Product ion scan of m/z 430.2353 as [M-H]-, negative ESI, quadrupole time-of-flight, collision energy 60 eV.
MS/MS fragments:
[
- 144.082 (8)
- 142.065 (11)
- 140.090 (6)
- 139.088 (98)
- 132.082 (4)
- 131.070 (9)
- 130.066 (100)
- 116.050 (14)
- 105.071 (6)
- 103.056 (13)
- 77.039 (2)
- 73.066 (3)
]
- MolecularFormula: C23H33N3O5
- Identify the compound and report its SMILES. CC(C)(C)OC(=O)N1CCCCC1CNC(=O)C(=O)N1CCc2ccccc2C1CO
